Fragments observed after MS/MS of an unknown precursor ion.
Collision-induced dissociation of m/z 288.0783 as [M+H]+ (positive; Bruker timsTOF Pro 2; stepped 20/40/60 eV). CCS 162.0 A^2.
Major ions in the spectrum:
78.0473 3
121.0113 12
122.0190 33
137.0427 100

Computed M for [M+H]+: 288.0783 - 1.0073 = 287.0710
Accurate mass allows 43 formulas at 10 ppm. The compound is C12H12F3N3S (+2.2 ppm, 7 rings plus double bonds).
Main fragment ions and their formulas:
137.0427 C8H9S+, loss of C4H4F3N3
121.0113 C7H5S+, loss of C5H8F3N3
Fragmentation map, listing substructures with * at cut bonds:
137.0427 *Cc1ccc(SC)cc1
121.0113 *c1ccc(SC)cc1
Pretty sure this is N-{[4-(methylsulfanyl)phenyl]methyl}-4-(trifluoromethyl)-1H-imidazol-2-amine, C12H12F3N3S, SMILES c1(C(F)(F)F)c[nH]c(NCc2ccc(SC)cc2)n1.
